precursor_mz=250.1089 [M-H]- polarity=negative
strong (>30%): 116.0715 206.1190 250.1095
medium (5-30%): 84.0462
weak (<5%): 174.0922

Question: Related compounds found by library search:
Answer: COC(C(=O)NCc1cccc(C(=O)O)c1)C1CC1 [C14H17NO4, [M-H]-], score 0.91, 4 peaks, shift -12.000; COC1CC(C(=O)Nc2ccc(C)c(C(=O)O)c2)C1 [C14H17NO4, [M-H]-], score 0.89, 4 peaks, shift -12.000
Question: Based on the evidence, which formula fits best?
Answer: C13H17NO4
Question: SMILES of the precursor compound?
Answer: c1ccc(C(=O)O)cc1CNC(=O)C(C)(C)OC
Question: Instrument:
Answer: Bruker timsTOF Pro 2
Question: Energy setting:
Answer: stepped 20/40/60 eV
Question: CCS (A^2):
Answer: 167.1
